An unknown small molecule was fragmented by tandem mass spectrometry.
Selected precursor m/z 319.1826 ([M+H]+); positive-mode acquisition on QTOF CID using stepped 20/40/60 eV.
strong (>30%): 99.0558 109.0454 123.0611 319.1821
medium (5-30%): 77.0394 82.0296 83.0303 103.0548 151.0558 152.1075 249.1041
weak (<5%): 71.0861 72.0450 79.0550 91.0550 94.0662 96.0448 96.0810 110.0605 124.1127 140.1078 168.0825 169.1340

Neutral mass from [M+H]+: 319.1826 - 1.0073 = 318.1753 Da.
27 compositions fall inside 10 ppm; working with C18H23FN2O2 (+3.0 ppm; RDBE 8).
Interpreting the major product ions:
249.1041 C13H14FN2O2+, loss of C5H10
152.1075 C9H14NO+, loss of C9H10FNO
151.0558 C9H8FO+, loss of C9H16N2O
123.0611 C8H8F+, loss of C10H16N2O2
110.0605 C6H8NO+, loss of C12H16FNO
109.0454 C7H6F+, loss of C11H18N2O2; fluorobenzyl
99.0558 C4H7N2O+, loss of C14H17FO
Structure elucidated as CCC(CC)c1cc(CNC(=O)CCc2ccc(F)cc2)on1; its formula is C18H23FN2O2.
